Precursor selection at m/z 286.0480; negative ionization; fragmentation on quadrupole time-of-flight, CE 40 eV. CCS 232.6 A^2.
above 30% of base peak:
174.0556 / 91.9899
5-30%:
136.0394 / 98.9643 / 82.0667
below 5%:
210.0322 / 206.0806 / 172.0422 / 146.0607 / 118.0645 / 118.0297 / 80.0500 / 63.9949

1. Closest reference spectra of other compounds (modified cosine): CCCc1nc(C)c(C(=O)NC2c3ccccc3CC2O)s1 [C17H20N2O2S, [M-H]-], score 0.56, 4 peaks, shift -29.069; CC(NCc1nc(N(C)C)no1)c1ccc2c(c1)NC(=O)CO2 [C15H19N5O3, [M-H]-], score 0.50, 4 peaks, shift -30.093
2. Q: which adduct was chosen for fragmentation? [M-H]-
3. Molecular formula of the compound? C12H14ClNO5
4. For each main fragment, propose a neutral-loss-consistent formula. 174.0556 C10H8NO2-; 172.0422 C10H6NO2-; 136.0394 C7H6NO2-; 98.9643 C4ClO-; 82.0667 C5H8N-
5. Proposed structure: C(OC)C1(C(=O)O)CCCN1C(=O)c1ccc(Cl)o1
